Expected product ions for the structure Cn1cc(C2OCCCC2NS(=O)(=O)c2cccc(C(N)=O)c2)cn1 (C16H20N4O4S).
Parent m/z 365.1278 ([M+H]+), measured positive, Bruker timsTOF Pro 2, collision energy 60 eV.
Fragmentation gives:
high (> 30 %): [95.0607, 109.0764, 136.0878]
mid (5–30 %): [80.0499, 92.0505, 94.0654, 98.0607, 103.0184, 109.0399, 119.0608, 120.0451, 121.0768, 137.0713, 137.0956, 150.1029, 165.1030]
Ion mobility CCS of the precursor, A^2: 175.8
